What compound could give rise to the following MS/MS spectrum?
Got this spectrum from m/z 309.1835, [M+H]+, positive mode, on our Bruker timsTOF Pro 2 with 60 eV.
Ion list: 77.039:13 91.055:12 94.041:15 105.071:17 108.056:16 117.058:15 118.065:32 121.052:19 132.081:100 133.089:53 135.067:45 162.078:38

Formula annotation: C17H20N6. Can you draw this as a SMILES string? Cc1cccc(N2CCN(c3nccn4cnnc34)CC2)c1C.
